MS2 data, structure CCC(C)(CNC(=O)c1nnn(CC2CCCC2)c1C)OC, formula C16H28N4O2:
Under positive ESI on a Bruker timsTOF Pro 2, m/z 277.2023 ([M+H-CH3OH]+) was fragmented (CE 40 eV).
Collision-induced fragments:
m/z 219.148(4%) 192.114(23%)[C10H14N3O+] 138.079(4%) 136.113(6%) 124.113(9%) 122.097(6%) 111.056(5%) 110.085(3%) 110.035(8%)[C4H4N3O+] 105.071(3%) 91.055(3%) 84.044(3%)[C4H6NO+] 83.086(100%)[C6H11+] 81.070(5%)[C6H9+] 77.039(3%)
